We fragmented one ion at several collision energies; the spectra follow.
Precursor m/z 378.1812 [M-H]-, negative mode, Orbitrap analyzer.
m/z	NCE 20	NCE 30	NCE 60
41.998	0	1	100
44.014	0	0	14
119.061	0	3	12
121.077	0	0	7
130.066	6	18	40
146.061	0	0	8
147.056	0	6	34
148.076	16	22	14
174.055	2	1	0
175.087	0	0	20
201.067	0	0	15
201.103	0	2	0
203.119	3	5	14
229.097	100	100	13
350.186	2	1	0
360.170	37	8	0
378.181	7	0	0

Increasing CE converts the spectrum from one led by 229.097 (C13H13N2O2-) to one led by 41.998 (CNO-).
FRAGMENTS: 360.170 C22H22N3O2-; 229.097 C13H13N2O2-; 203.119 C12H15N2O-; 201.067 C11H9N2O2-; 175.087 C10H11N2O-; 148.076 C9H10NO-; 147.056 C8H7N2O-; 130.066 C9H8N-
FORMULA: C22H25N3O3
SMILES: O=C(NCc1cccc(NC(=O)C2CCC2)c1)NC1c2ccccc2CC1O
